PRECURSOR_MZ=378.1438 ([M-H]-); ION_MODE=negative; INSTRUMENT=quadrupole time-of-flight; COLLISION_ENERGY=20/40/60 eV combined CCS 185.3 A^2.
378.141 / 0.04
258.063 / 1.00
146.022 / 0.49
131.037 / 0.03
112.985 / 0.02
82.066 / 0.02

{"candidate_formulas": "C19H20F3N3O2 (+0.8 ppm), C10H27Cl2N7O4 (+2.4 ppm), C16H24ClF2N3O3 (+9.6 ppm); 92 CHNOPSFCl formulas within 10 ppm", "formula": "C19H20F3N3O2", "precursor_ion": "C19H19F3N3O2-", "fragments": "146.022 C6H3F3N-", "smiles": "C(F)(F)(F)c1ncccc1CNc1ccccc1C(=O)N1CCCC1CO"}
